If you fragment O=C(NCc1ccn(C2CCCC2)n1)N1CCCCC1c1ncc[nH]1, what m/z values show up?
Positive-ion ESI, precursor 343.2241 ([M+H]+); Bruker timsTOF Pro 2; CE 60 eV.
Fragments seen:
LARGE | 69.0455 [C3H5N2+] / 84.0814 [C5H10N+]
MEDIUM | 81.0455 [C4H5N2+] / 135.0919 [C8H11N2+]
SMALL | 107.0610 [C6H7N2+] / 108.0687 [C6H8N2+] / 119.0606 [C7H7N2+] / 149.1082 [C9H13N2+] / 178.0983 [C9H12N3O+]
Collision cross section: 186.3
